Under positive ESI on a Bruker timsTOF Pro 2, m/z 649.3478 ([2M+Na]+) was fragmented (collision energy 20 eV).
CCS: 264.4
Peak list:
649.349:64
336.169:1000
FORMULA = C18H23N3O2
PRECURSOR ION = C36H46N6NaO4+
FRAGMENTS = 336.169 C18H23N3NaO2+
